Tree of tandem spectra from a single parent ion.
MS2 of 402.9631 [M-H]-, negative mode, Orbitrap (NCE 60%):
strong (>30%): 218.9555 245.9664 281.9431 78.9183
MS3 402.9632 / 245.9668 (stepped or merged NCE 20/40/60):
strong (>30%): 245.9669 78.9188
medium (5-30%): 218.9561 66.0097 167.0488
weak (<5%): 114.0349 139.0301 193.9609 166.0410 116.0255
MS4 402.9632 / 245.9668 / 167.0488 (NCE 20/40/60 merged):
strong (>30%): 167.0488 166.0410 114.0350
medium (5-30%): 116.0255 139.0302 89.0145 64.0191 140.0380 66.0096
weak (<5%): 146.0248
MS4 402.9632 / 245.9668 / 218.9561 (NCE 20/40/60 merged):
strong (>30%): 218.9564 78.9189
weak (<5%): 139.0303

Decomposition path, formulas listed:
C13H13BrClN4O2S-, minus C3H8ClNO2S gives C10H5BrN3-, minus Br gives C10H5N3-
C13H13BrClN4O2S-, minus C3H8ClNO2S gives C10H5BrN3-, minus CHN gives C9H4BrN2-
formula: C13H14BrClN4O2S
smiles: O=S(=O)(NCCC)Nc1ncnc(Cl)c1-c1ccc(Br)cc1
